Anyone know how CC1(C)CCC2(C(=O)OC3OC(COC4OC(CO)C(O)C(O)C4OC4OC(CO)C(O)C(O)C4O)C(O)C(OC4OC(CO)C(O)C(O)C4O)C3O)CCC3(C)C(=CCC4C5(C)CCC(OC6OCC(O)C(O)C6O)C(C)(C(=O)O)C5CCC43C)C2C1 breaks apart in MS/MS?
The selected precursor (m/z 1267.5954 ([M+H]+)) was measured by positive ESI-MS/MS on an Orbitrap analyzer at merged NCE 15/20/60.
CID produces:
moz: 325.1133; rel_int: 100,
moz: 145.0493; rel_int: 46,
moz: 85.0283; rel_int: 28,
moz: 163.0595; rel_int: 28,
moz: 295.1023; rel_int: 24,
moz: 127.0388; rel_int: 17
